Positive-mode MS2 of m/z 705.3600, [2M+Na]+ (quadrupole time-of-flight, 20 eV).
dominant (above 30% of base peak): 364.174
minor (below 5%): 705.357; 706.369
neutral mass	341.1852
formula	C18H23N5O2
